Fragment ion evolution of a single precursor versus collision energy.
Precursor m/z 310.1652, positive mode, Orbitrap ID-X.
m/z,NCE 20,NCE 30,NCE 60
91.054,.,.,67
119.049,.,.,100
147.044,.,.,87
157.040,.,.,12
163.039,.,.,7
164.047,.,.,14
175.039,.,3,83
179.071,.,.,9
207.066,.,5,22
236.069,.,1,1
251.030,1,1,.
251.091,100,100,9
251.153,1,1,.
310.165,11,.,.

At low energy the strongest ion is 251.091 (C13H15O5+), but at high energy 119.049 (C8H7O+) outgrows it.
Question: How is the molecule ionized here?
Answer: [M]+
Question: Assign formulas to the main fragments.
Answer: 251.091 C13H15O5+, 207.066 C11H11O4+, 175.039 C10H7O3+, 164.047 C9H8O3+, 147.044 C9H7O2+, 119.049 C8H7O+, 91.054 C7H7+
Question: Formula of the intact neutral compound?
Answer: C16H24NO5+
Question: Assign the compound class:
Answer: Hydroxycinnamic acids and derivatives
Question: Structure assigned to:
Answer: sinapine iodide
Question: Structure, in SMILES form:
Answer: COc1cc(C=CC(=O)OCC[N+](C)(C)C)cc(OC)c1O
Question: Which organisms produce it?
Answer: Arabidopsis thaliana, Brassica napus and 6 more
